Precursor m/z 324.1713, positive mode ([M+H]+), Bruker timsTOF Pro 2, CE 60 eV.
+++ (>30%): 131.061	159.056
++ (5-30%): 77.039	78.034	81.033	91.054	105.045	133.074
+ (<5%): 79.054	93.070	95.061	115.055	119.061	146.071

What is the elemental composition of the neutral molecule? C19H21N3O2
Canonical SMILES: CC1CCN(Cc2cc(=O)n3ccccc3n2)C(c2ccco2)C1
